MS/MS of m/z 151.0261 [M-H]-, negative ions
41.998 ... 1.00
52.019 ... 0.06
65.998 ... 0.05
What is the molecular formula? C5H4N4O2. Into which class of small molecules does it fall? Organoheterocyclic compounds > Imidazopyrimidines > Purines and purine derivatives. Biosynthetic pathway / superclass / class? Alkaloids > Pseudoalkaloids. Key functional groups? pyrazole; pyrimidine. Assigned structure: O=c1nc2[nH][nH]cc-2c(=O)[nH]1. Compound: Oxypurinol. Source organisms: Halocynthia roretzi, Aplidium pliciferum. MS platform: Orbitrap ID-X. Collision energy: NCE 60.
